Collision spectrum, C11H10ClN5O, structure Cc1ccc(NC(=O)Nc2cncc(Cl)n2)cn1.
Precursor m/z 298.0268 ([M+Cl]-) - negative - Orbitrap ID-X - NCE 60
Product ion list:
65.0139 240
92.0247 683
107.0608 55
128.0013 999
